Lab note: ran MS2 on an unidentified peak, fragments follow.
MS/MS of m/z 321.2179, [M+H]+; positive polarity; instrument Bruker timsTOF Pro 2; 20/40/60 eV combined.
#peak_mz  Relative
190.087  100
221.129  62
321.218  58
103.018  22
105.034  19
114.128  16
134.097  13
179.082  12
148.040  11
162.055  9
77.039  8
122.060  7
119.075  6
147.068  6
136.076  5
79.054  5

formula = C18H28N2O3
smiles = c1cc(C(=O)NC(C)C)ccc1C(=O)N(C)C(CO)C(C)(C)C
